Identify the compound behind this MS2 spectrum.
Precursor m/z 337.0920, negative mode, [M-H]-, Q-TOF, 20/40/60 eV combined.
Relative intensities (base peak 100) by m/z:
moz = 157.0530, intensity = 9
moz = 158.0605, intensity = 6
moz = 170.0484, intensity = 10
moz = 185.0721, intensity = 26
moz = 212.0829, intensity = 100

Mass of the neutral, [M-H]- basis: 337.0920 + 1.0073 = 338.0993 Da
Within 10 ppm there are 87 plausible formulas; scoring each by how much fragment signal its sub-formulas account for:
C15H13F3N4O2 +0.6 ppm, 100%
C13H10N10O2 +1.4 ppm, 100%
C10H11FN10O3 -2.0 ppm, 100%
C13H18N6OS2 +2.7 ppm, 100%
Tied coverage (C15H13F3N4O2 / C13H10N10O2). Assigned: C15H13F3N4O2 | +0.6 ppm | RDBE 10
The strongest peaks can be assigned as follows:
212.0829 C12H10N3O-, loss of C3H2F3NO
185.0721 C11H9N2O-, loss of C4H3F3N2O
170.0484 C10H6N2O-, loss of C5H6F3N2O
158.0605 C10H8NO-, loss of C5H4F3N3O
Observed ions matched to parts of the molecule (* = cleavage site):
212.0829 *N1CC(C#N)C2(C1)C(=O)Nc1ccccc12
170.0484 *C(C#N)C1(*)C(=O)Nc2ccccc21
Structure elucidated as N#CC1CN(C(=O)NCC(F)(F)F)CC12C(=O)Nc1ccccc12; its formula is C15H13F3N4O2.
